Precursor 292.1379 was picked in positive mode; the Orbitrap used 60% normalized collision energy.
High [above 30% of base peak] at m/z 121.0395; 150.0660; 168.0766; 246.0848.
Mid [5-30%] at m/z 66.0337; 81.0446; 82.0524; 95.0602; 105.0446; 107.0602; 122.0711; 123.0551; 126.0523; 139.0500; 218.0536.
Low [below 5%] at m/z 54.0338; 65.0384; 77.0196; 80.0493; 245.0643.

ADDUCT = [M+H]+
FORMULA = C11H16F3N5O
SMILES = NCCC(NC(=O)c1n[nH]c2c1CNCC2)C(F)(F)F
